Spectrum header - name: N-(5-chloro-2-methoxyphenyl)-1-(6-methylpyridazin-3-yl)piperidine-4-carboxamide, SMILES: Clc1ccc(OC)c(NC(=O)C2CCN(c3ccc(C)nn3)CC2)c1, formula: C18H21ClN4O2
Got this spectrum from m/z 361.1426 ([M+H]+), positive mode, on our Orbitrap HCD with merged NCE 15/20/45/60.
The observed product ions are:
<Mz>82.0648 95.0601 110.0710 122.0710 134.0711 148.0867 175.1105 176.1182 186.1026 204.1131 361.1419</Mz>
<intensity>2 5 3 54 2 10 3 18 2 29 100</intensity>
<ion>"C5H8N+" "C5H7N2+" "C5H8N3+" "C6H8N3+" "C7H8N3+" "C8H10N3+" "C10H13N3+" "C10H14N3+" "C11H12N3+" "C11H14N3O+" "C18H22ClN4O2+"</ion>
